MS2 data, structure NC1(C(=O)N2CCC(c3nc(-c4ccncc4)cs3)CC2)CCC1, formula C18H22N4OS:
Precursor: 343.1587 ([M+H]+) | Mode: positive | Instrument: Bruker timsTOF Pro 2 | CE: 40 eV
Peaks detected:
- tall: 246.106 [C13H16N3S+]
- medium: 315.128 [C16H19N4OS+]	244.091 [C13H14N3S+]	229.080 [C13H13N2S+]	274.102 [C14H16N3OS+]	163.034 [C8H7N2S+]	203.064 [C11H11N2S+]	189.049 [C10H9N2S+]
- short: 163.124 [C10H15N2+]	82.066 [C5H8N+]	215.064 [C12H11N2S+]	122.097 [C8H12N+]	243.082	287.134 [C15H19N4S+]	217.080 [C12H13N2S+]	151.033
